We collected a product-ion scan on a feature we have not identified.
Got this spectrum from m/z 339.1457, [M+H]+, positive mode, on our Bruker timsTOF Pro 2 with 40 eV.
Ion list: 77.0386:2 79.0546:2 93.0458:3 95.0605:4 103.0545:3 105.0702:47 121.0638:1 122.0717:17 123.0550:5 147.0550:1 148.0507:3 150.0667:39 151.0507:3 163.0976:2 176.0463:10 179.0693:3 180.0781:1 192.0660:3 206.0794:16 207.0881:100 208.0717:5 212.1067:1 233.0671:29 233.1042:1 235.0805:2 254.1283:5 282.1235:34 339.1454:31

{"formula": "C18H18N4O3", "smiles": "N(C(=O)C(C)c1ccccc1)c1cnc2c(c1)c(=O)n(C)c(=O)n2C"}
